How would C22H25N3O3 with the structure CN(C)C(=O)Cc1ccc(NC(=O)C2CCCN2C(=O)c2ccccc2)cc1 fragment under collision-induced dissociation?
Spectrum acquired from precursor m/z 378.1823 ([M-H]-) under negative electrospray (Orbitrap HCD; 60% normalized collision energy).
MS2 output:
| mz | Relative % | Annotation |
| :--- | :--- | :--- |
| 41.998 | 41 | CNO- |
| 67.018 | 34 | C4H3O- |
| 96.045 | 9 | C5H6NO- |
| 106.066 | 7 | C7H8N- |
| 119.050 | 24 | C8H7O- |
| 120.045 | 16 | C7H6NO- |
| 122.061 | 41 | C7H8NO- |
| 132.045 | 11 | C8H6NO- |
| 133.053 | 14 | C8H7NO- |
| 144.045 | 16 | C9H6NO- |
| 146.061 | 39 | C9H8NO- |
| 172.040 | 5 | C10H6NO2- |
| 177.103 | 100 | C10H13N2O- |
| 203.082 | 7 | C11H11N2O2- |
